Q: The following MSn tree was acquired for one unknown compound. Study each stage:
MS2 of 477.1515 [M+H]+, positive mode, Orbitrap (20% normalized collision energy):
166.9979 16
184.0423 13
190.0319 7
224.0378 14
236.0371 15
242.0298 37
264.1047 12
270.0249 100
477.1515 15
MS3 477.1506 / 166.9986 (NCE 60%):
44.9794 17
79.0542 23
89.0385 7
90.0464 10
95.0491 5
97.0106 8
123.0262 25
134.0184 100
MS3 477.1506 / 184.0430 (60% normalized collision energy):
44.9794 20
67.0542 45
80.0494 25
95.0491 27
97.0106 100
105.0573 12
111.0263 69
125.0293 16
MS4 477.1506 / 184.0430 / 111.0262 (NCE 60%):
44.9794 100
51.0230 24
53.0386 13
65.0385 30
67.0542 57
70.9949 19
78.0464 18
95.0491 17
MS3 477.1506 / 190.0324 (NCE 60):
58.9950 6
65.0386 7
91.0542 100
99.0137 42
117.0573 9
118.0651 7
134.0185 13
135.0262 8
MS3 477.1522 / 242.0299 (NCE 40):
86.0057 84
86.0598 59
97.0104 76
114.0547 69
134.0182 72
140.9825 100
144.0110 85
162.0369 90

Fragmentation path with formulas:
C23H29N2O5S2+, minus C15H22N2O5 gives C8H7S2+
C23H29N2O5S2+, minus C15H19NO3S gives C8H10NO2S+, minus C2H3NO2 gives C6H7S+
C23H29N2O5S2+, minus C13H21NO4S gives C10H8NOS+
C23H29N2O5S2+, minus C13H17NO3 gives C10H12NO2S2+
Question: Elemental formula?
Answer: C23H28N2O5S2
Question: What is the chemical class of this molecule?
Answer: Organic acids and derivatives > Carboxylic acids and derivatives > Amino acids, peptides, and analogues
Question: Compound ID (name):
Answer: Temocapril
Question: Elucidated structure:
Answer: CCOC(=O)C(CCc1ccccc1)NC1CSC(c2cccs2)CN(CC(=O)O)C1=O
